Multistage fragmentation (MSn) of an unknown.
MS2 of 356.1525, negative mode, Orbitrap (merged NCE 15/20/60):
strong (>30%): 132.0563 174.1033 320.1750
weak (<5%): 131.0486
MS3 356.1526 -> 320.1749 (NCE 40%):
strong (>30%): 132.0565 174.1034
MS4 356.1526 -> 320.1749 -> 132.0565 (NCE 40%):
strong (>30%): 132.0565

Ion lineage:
C20H23ClN3O- -(ClH)-> C20H22N3O- -(C13H16O)-> C7H6N3-
1. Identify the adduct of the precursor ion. [M+Cl]-
2. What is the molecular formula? C20H23N3O
3. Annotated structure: C=CCc1cccc(CNc2nc3ccccc3n2CCC)c1O
